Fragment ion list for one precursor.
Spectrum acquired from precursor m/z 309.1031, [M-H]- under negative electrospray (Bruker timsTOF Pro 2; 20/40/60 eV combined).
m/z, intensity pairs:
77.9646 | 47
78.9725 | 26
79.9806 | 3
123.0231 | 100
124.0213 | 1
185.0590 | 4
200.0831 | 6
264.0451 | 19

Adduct [M-H]- -> M = 309.1031 + 1.0073 = 310.1104 Da
Exam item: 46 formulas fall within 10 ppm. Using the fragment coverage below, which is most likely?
C13H18N4O3S +1.3 ppm, 100%
C10H19FN4O4S -2.3 ppm, 100%
C11H23N2O4PS -4.0 ppm, 100%
Equal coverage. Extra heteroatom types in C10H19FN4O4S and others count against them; C13H18N4O3S stands (+1.3 ppm, RDBE 7).
Main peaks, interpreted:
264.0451 C11H10N3O3S-, loss of dimethylamine or ethylamine (C2H7N)
200.0831 C11H10N3O-, loss of C2H7NO2S
123.0231 C2H7N2O2S-, loss of C11H10N2O
79.9806 H2NO2S-, loss of C13H15N3O
78.9725 HNO2S-, loss of C13H16N3O
77.9646 NO2S-, loss of C13H17N3O
All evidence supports C13H18N4O3S with the connectivity COc1ccc(-c2c[nH]c(CNS(=O)(=O)N(C)C)n2)cc1.
